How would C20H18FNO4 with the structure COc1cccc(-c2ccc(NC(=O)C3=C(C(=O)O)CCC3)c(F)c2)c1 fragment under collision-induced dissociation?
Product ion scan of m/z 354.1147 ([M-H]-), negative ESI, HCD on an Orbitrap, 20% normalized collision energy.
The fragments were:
strong (>30%): 290.118 310.124 354.113
medium (5-30%): 216.082
